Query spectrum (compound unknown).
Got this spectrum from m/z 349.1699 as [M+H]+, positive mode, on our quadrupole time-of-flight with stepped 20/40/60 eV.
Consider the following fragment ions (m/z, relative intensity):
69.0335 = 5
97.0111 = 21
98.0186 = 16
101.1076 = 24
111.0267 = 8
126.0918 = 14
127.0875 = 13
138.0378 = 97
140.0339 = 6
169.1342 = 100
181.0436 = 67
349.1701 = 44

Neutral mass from [M+H]+: 349.1699 - 1.0073 = 348.1626 Da.
The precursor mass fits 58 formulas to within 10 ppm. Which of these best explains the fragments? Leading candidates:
C14H25FN4O3S -1.5 ppm, 95%
C17H24N4O2S +1.8 ppm, 95%
C15H29N2O3PS -2.9 ppm, 95%
Rather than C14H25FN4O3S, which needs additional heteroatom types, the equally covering C17H24N4O2S is selected (+1.8 ppm, RDBE 8).
Diagnostic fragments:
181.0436 C8H9N2OS+, loss of C9H16N2O
169.1342 C9H17N2O+, loss of C8H8N2OS
138.0378 C7H8NS+, loss of C10H17N3O2
127.0875 C6H11N2O+, loss of C11H14N2OS
126.0918 C7H12NO+, loss of C10H13N3OS
101.1076 C5H13N2+, loss of C12H12N2O2S
69.0335 C4H5O+, loss of C13H20N4OS
Taken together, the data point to O=C(NCc1nc(C2CC2)cs1)N1CCCN(C(=O)C2CC2)CC1 (C17H24N4O2S).
